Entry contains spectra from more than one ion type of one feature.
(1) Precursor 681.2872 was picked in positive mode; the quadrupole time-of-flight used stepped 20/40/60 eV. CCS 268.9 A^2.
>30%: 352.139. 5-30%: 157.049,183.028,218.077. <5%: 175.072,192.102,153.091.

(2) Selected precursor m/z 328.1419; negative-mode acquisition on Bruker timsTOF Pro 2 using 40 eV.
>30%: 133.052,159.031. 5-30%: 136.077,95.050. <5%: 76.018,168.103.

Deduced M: 329.1490 from 681.2872 as [2M+Na]+, 329.1492 from 328.1419 as [M-H]-.
What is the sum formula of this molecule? C16H19N5O3
For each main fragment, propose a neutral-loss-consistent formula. from the [M-H]- precursor, 159.031 C7H3N4O-, 136.077 C8H10NO-, 133.052 C6H5N4-, 95.050 C6H7O-
Structure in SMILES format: CCc1ccc(C(COC)NC(=O)Nc2nnc3ccccn23)o1
Name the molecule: 3-[1-(5-ethylfuran-2-yl)-2-methoxyethyl]-1-{[1,2,4]triazolo[4,3-a]pyridin-3-yl}urea
